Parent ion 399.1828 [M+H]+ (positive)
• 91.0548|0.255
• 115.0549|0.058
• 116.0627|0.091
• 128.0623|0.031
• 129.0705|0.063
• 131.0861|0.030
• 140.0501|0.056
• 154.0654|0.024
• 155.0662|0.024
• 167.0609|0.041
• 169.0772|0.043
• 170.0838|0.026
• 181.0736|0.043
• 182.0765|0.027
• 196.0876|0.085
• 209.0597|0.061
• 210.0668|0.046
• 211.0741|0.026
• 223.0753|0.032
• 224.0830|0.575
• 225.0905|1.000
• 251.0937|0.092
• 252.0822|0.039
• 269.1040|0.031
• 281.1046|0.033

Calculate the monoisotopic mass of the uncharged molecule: 398.1743. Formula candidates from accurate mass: C12H26N6O9 (-1.5 ppm), C24H22N4O2 (+3.1 ppm), C17H32Cl2N2O4 (+4.0 ppm); 107 CHNOPSFCl formulas within 10 ppm. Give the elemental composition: C24H22N4O2. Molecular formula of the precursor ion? C24H23N4O2+. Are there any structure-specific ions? 91.0548 = benzyl/tropylium. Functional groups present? amide, benzene ring, pyridine, imidazole. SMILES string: Cn1c(=O)[nH]c2ncc(-c3cccc(C(=O)NCC4CC4c4ccccc4)c3)cc21. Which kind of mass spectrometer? Bruker timsTOF Pro 2. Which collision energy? 60 eV. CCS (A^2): 205.3.
